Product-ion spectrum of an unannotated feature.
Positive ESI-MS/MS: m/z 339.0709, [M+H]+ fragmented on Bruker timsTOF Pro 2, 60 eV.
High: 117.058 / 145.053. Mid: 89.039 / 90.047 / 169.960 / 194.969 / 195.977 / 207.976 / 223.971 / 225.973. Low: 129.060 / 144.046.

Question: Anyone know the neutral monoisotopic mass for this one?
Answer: 338.0630
Question: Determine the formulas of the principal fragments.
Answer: 223.971 C9H7BrNO+; 195.977 C8H7BrN+; 194.969 C8H6BrN+; 145.053 C9H7NO+; 117.058 C8H7N+
Question: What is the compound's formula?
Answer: C15H19BrN2O2
Question: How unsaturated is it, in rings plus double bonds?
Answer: 7
Question: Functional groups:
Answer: amide; alcohol; pyridine; aryl bromide
Question: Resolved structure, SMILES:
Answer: CN(CC1(CO)CC1)C(=O)c1cc(Br)cnc1C1CC1
